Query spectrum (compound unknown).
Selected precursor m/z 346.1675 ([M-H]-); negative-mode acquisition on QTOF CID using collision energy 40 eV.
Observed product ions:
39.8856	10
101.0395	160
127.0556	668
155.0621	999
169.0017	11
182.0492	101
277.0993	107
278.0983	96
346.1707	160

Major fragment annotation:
277.0993 C15H11N5O-, 182.0492 C9H4N5-, 155.0621 C10H7N2-
Provide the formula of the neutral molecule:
C20H21N5O
Equivalents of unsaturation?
13
Detected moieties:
amide, benzene ring, pyrazole
Annotation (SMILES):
Cc1c(NC(=O)c2cnnc(-c3ccccc3)c2)cnn1C1CCCC1
